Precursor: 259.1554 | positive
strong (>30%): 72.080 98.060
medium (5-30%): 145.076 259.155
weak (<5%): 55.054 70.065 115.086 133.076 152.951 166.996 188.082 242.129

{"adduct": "[M+H]+", "candidate_formulas": "C14H18N4O (+0.2 ppm), C6H20ClFN8 (-0.9 ppm), C14H26S2 (+2.1 ppm), C11H19FN4O2 (-4.2 ppm)", "formula": "C14H18N4O", "fragments": "145.076 C9H9N2+, 98.060 C5H8NO+, 72.080 C4H10N+, 55.054 C4H7+", "rdbe": "8", "groups": "urea; benzene ring; pyrrolidine; pyrazole", "smiles": "O=C(NCCc1ccc2cn[nH]c2c1)N1CCCC1", "instrument": "Orbitrap ID-X", "collision_energy": "20% (normalized)"}
